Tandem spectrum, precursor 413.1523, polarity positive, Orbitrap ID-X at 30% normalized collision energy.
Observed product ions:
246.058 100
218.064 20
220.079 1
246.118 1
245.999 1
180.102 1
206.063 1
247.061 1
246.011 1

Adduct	[M+H]+
Formula	C22H24N2O4S
Fragments	246.058 C13H12NO2S+; 218.064 C12H12NOS+
Smiles	CCOC(=O)c1c(C)[nH]c(C(=O)CSc2cc(C)c3ccc(OC)cc3n2)c1C
